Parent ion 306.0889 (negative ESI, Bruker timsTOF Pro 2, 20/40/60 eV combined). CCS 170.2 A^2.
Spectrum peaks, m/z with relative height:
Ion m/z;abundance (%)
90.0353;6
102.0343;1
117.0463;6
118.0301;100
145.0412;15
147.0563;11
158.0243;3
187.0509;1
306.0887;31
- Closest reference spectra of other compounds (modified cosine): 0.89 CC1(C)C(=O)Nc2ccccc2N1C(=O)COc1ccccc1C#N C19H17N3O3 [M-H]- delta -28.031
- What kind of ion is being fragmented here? [M-H]-
- Possible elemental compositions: C11H18ClF4NO2 (-0.1 ppm), C9H15ClFN7O2 (+0.6 ppm), C17H13N3O3 (+1.6 ppm), C10H21F3NO2PS (-6.8 ppm), C17H16ClF2N (+7.3 ppm); 48 CHNOPSFCl formulas within 10 ppm
- Elemental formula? C17H13N3O3
- Candidate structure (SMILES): N#Cc1ccccc1OCC(=O)N1CC(=O)Nc2ccccc21
